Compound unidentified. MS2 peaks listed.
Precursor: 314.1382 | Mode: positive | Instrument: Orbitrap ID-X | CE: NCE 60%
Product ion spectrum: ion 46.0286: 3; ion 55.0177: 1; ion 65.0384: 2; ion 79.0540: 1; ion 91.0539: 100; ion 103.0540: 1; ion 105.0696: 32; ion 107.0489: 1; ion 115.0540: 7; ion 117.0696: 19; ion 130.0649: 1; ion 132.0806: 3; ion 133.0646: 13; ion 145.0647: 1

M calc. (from [M+H]+): 314.1382 - 1.0073 = 313.1309 Da
We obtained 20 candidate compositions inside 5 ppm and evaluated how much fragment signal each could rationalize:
C13H20ClN5O2 +1.2 ppm, 100%
C18H19NO4 -1.5 ppm, 100%
C12H20N5O3P +1.7 ppm, 100%
C11H16FN7O3 +3.4 ppm, 100%
C11H19N7O2S -3.7 ppm, 100%
Rather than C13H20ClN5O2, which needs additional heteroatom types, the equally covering C18H19NO4 is selected (-1.5 ppm, RDBE 10).
Formulas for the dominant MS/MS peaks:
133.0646 C9H9O+, loss of C9H11NO3
117.0696 C9H9+, loss of C9H11NO4
115.0540 C9H7+, loss of C9H13NO4
105.0696 C8H9+, loss of C10H11NO4
91.0539 C7H7+, loss of C11H13NO4; benzyl/tropylium
The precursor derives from CPA inhibitor (C18H19NO4), SMILES O=C(O)C(Cc1ccccc1)CN(O)C(=O)Cc1ccccc1.
Class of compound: Phenylpropanoids and polyketides > Phenylpropanoic acids
